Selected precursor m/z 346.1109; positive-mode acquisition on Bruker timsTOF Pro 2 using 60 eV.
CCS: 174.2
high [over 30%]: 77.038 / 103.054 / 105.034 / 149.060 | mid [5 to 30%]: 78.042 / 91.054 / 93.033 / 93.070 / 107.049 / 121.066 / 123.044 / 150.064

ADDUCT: [M+H]+
NEUTRAL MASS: 345.1035
FRAGMENTS: 149.060 C9H9O2+; 105.034 C7H5O+; 103.054 C8H7+; 91.054 C7H7+; 77.038 C6H5+
DIAGNOSTIC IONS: 91.054 = benzyl/tropylium, 77.038 = phenyl
FORMULA: C18H19NO4S
SMILES: Cc1ccc(NC(=O)CS(=O)Cc2cccc3c2OCCO3)cc1
